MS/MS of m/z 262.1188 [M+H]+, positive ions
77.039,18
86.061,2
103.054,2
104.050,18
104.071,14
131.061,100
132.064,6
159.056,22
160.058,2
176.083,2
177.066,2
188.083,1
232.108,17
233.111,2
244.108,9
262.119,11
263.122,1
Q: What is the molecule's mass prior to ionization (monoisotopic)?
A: 261.1113
Q: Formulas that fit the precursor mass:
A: C13H15N3O3 (+0.7 ppm), C8H15F4N3O2 (+5.7 ppm), C13H18ClF2N (+7.4 ppm); 15 CHNOPSFCl formulas within 10 ppm
Q: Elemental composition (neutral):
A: C13H15N3O3
Q: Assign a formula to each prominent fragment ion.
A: 244.108 C13H14N3O2+; 232.108 C12H14N3O2+; 159.056 C9H7N2O+; 131.061 C8H7N2+; 104.071 C4H10NO2+; 77.039 C6H5+
Q: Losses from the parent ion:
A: H2O (water) to 244.108, CH2O (formaldehyde) to 232.108
Q: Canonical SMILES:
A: O=C(Cc1n[nH]c2ccccc12)NCC1COCO1
Q: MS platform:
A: Bruker timsTOF Pro 2
Q: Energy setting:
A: stepped 20/40/60 eV
Q: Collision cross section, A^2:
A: 161.9
